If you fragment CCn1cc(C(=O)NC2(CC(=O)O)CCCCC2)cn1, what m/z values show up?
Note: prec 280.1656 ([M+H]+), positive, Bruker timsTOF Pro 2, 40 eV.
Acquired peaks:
<peaks>
m_z = 68.0135, I = 3
m_z = 69.0449, I = 3
m_z = 79.0544, I = 4
m_z = 81.0702, I = 13
m_z = 95.0247, I = 57
m_z = 95.0862, I = 6
m_z = 96.0446, I = 3
m_z = 97.0767, I = 11
m_z = 98.0970, I = 10
m_z = 123.0563, I = 100
m_z = 140.0828, I = 19
m_z = 141.0665, I = 4
</peaks>
CCS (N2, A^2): 164.8
